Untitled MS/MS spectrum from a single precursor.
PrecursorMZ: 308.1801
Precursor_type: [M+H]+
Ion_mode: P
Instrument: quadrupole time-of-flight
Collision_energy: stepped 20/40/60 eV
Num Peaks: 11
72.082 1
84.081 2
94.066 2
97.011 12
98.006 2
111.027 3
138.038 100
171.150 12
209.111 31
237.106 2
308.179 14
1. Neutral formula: C16H25N3OS
2. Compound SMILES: CC(C)C(NCc1nc2c(s1)CCC2)C(=O)N1CCCC1
